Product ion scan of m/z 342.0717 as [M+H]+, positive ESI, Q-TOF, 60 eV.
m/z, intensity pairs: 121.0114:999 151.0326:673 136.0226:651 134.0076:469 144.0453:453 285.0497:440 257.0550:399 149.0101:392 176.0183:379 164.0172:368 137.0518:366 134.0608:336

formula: C17H12FN3O2S
smiles: O=C1COc2ccc(-c3csc(Nc4ccc(F)cc4)n3)cc2N1
